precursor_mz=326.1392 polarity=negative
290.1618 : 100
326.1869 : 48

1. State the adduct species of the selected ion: [M+Cl]-
2. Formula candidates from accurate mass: C14H21N5O2 (+0.9 ppm), C11H22FN5O3 (-3.0 ppm), C9H22ClN9 (+3.9 ppm), C12H26N3O3P (-4.7 ppm); 5 CHNOPSFCl formulas within 5 ppm
3. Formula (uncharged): C14H21N5O2
4. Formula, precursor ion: C14H21ClN5O2-
5. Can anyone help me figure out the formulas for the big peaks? 290.1618 C14H20N5O2-
6. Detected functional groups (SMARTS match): amide, tertiary amine, piperidine
7. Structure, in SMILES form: CN(C)C(=O)CN1CCC(NC(=O)c2ccnnc2)CC1
8. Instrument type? Orbitrap ID-X
9. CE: 20% (normalized)
